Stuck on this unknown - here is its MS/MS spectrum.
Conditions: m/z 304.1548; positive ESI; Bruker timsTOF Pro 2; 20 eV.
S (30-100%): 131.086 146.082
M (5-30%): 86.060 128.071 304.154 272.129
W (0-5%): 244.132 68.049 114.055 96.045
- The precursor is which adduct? [M+H]+
- Molecular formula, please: C17H21NO4
- Which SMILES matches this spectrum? COC(=O)C1(NC(=O)C2CCCc3ccccc32)CC(O)C1
